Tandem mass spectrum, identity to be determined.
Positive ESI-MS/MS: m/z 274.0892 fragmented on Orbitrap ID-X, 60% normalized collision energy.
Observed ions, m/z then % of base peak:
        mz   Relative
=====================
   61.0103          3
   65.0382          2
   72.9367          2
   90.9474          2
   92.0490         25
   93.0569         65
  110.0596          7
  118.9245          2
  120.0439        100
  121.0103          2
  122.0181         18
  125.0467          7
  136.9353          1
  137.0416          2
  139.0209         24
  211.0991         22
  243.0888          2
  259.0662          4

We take [M+H]+, so the intact neutral weighs 274.0892 - 1.0073 = 273.0819 Da.
Note: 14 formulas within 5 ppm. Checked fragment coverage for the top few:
C15H15NO2S -1.6 ppm, 97%
C10H16ClN5S +1.6 ppm, 49%
C6H17FN5O2PS -2.0 ppm, 88%
C12H13F2NO4 +2.4 ppm, 79%
C8H12FN7OS +4.1 ppm, 86%
C15H15NO2S was retained as the molecular formula: -1.6 ppm, RDBE 9, best fragment agreement.
Interpreting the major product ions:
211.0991 C14H13NO+, loss of CH3OS
139.0209 C7H7OS+, loss of C8H9NO
120.0439 C7H6NO+, loss of C8H10OS
93.0569 C6H7N+, loss of C9H9O2S
92.0490 C6H6N+, loss of C9H10O2S
Portions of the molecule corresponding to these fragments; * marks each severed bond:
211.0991 *c1ccc(CC(=O)c2ccc(C)nc2)cc1
139.0209 *c1ccc([S+](C)[O-])cc1
120.0439 *C(=O)c1ccc(C)nc1
93.0569 *c1ccc(C)nc1
Match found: C15H15NO2S / Cc1ccc(C(=O)Cc2ccc([S+](C)[O-])cc2)cn1
Can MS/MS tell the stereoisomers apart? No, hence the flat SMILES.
